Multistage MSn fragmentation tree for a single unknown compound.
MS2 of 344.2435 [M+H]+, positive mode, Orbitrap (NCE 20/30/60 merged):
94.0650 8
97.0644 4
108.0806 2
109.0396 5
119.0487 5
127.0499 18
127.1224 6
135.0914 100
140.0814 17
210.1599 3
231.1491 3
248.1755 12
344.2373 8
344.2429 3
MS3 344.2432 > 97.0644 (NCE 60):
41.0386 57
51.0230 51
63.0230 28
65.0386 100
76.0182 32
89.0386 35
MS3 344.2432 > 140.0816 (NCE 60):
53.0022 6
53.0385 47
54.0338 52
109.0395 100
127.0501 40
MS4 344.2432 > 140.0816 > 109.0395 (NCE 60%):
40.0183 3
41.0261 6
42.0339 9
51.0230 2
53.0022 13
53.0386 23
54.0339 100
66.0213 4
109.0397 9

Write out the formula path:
C19H30N5O+ -(C13H21N5)-> C6H9O+
C19H30N5O+ -(C13H20N2)-> C6H10N3O+ -(CH5N)-> C5H5N2O+
FORMULA	C19H29N5O
SMILES	CCC(CC)n1nc(C)cc1C(=O)N(C)C1CCCc2c1cnn2C
